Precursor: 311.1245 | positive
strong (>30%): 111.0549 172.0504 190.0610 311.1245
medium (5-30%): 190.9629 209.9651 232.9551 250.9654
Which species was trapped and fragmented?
[M+H]+
Which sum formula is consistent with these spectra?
C15H14N6O2
Which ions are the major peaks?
172.0504 C9H6N3O+, 111.0549 C5H7N2O+
double_bond_equivalents:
12
Functional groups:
amide, benzene ring
2D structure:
O=C(c1cnn(-c2ccccc2)n1)N1CC(c2nc(C)no2)C1
Instrument:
Orbitrap ID-X
Collision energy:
20% (normalized)
